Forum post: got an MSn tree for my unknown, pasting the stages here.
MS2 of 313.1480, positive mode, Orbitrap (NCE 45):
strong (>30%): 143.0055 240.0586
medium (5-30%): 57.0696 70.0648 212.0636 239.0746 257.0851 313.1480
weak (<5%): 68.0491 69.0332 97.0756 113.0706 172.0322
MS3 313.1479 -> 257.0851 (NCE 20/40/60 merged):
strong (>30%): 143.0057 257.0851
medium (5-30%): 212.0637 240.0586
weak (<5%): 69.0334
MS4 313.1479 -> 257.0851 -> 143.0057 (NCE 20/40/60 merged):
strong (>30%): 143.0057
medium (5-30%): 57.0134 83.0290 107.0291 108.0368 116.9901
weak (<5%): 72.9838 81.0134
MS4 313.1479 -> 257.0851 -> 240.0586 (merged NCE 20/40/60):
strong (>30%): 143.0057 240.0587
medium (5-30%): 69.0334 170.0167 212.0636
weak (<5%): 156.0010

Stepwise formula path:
C16H23ClFN2O+ -(C4H8)-> C12H15ClFN2O+ -(C5H10N2O)-> C7H5ClF+
C16H23ClFN2O+ -(C4H8)-> C12H15ClFN2O+ -(H3N)-> C12H12ClFNO+
1. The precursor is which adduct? [M+H]+
2. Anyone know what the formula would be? C16H22ClFN2O
3. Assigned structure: CC(C)(C)NC(=O)C1CCN(Cc2c(F)cccc2Cl)C1
4. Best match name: N-tert-butyl-1-[(2-chloro-6-fluorophenyl)methyl]pyrrolidine-3-carboxamide
